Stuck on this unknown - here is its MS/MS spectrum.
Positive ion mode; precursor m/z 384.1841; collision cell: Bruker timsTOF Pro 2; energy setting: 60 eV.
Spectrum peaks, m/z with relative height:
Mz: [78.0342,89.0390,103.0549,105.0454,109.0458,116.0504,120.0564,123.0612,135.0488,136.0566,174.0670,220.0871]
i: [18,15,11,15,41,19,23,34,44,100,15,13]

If [M+H]+ is correct, the neutral compound is 384.1841 - 1.0073 = 383.1768 Da.
Accurate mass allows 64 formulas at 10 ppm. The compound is C20H22FN5O2 (+2.8 ppm, 12 rings plus double bonds).
So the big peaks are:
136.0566 C8H7FN+, loss of C12H16N4O2
135.0488 C8H6FN+, loss of C12H17N4O2
123.0612 C8H8F+, loss of C12H15N5O2
109.0458 C7H6F+, loss of C13H17N5O2; fluorobenzyl
89.0390 C7H5+, loss of C13H18FN5O2
78.0342 C5H4N+, loss of C15H19FN4O2
These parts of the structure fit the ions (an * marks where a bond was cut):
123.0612 *Cc1ccc(F)c(C*)c1
78.0342 *c1ccccn1
So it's c1(-c2ccccn2)noc(CCC(=O)NCc2ccc(F)c(CN(C)C)c2)n1, which fits C20H22FN5O2.
